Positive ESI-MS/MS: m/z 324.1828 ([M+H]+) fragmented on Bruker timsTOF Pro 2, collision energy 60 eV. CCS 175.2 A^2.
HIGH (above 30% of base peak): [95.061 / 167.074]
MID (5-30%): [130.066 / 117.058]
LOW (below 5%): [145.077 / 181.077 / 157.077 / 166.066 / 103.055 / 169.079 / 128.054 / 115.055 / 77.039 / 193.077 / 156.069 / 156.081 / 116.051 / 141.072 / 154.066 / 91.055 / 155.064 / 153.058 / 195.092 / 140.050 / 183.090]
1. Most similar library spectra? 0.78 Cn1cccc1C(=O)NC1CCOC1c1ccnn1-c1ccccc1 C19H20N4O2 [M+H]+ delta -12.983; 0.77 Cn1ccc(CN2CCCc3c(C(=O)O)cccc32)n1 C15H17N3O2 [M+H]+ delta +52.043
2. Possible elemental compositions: C18H21N5O (+2.8 ppm), C17H26ClN3O (-2.8 ppm), C13H27FN3O3P (-5.8 ppm), C13H21F4N5 (+6.9 ppm), C12H26ClN5O3 (+9.6 ppm); 21 CHNOPSFCl formulas within 10 ppm
3. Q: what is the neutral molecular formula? C18H21N5O
4. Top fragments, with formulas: 167.074 C12H9N+; 145.077 C9H9N2+; 95.061 C5H7N2+
5. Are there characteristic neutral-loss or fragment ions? 77.039 = phenyl
6. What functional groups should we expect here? secondary amine; benzene ring; pyrazole
7. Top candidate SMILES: Cn1ccc(CNC2CCOC2c2ccnn2-c2ccccc2)n1
